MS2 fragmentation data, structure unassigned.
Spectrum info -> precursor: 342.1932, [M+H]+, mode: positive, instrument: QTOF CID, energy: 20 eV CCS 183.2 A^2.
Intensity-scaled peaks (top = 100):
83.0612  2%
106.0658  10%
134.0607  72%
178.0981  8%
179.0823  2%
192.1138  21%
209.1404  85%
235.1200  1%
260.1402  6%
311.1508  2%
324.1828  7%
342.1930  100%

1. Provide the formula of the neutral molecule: C18H23N5O2
2. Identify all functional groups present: amide; lactam; imidazole
3. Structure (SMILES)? CN1C(=O)CCC(NC(=O)c2cc[nH]c2C2CC2)C1c1nccn1C
